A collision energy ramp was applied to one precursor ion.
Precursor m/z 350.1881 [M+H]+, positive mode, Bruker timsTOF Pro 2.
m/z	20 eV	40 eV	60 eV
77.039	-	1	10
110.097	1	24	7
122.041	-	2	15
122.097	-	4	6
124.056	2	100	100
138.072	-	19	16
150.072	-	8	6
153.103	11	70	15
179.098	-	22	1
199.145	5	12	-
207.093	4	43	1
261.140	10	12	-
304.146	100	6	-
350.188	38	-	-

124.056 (C7H7FN+) becomes the base peak at high energy, while 304.146 (C16H19FN3O2+) holds that role at low energy.
What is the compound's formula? C18H24FN3O3
Structure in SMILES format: CCOC(=O)NC1CCN(C2CCN(c3ccccc3F)C2=O)CC1
